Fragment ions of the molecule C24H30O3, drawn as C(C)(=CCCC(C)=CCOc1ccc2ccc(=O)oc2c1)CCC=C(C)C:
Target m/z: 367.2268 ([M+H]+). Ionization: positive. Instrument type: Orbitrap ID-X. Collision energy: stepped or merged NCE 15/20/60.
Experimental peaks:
strong (>30%): 163.0388 [C9H7O3+]
medium (5-30%): 81.0695 [C6H9+] 91.0538 95.0852 [C7H11+] 107.0488 109.1009 [C8H13+] 119.0489 [C8H7O+] 205.1951 [C15H25+]
weak (<5%): 67.0538 [C5H7+] 93.0695 [C7H9+] 107.0853 [C8H11+] 123.1166 [C9H15+] 135.1167 [C10H15+] 149.1324 [C11H17+] 189.0545 231.1017 [C14H15O3+]
